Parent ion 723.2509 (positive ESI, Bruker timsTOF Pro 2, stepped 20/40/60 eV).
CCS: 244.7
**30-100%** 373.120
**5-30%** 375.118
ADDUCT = [2M+Na]+
FORMULA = C17H20ClFN4O
PRECURSOR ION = C34H40Cl2F2N8NaO2+
